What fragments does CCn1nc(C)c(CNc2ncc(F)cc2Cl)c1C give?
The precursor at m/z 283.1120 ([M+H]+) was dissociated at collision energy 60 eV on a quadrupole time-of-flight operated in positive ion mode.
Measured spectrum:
strong (>30%): 82.066 96.026 109.077 129.986 159.013
medium (5-30%): 94.066 96.082 97.077 108.069 109.980 123.036 123.093
